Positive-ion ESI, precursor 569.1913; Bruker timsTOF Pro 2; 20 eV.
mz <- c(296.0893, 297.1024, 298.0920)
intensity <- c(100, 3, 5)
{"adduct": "[2M+Na]+", "formula": "C15H15NO4", "fragments": "296.0893 C15H15NNaO4+", "rdbe": "9"}
